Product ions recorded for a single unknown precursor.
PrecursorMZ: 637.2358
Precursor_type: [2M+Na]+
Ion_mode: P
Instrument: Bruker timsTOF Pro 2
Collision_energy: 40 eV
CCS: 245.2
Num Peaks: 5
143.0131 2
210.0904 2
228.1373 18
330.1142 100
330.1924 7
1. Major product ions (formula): 330.1142 C16H21NNaO3S+; 228.1373 C15H18NO+
2. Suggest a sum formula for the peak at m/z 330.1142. C16H21NNaO3S+
3. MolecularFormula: C16H21NO3S
4. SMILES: CC(CS(C)(=O)=O)N(C)C(=O)c1ccc2c(c1)CCC=C2
